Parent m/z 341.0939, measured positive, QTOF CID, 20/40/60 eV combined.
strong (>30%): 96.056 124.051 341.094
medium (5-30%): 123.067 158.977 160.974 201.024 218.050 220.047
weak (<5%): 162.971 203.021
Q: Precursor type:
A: [M+H]+
Q: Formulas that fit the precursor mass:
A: C15H18Cl2N4O (+2.5 ppm), C8H19F2N2O8P (+5.6 ppm), C19H14F2N2S (+6.0 ppm), C10H18Cl2F4N4 (+6.3 ppm), C16H21O4PS (-9.4 ppm); 101 CHNOPSFCl formulas within 10 ppm
Q: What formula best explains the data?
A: C15H18Cl2N4O
Q: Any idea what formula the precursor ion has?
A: C15H19Cl2N4O+
Q: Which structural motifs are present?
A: amide, benzene ring, aryl chloride
Q: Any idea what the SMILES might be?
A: CC(C)(CNC(=O)CCc1nnc[nH]1)c1ccc(Cl)c(Cl)c1
Q: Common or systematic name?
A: N-[2-(3,4-dichlorophenyl)-2-methylpropyl]-3-(4H-1,2,4-triazol-3-yl)propanamide
